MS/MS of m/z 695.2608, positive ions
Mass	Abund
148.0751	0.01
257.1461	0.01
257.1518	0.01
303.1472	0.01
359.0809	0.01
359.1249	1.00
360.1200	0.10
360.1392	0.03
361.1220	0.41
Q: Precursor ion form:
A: [2M+Na]+
Q: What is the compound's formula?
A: C16H21ClN4O2
Q: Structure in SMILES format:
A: O=C1NCCN1CCN1CCN(C(=O)c2ccccc2Cl)CC1
Q: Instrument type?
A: Bruker timsTOF Pro 2
Q: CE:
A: 40 eV
Q: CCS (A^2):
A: 244.1
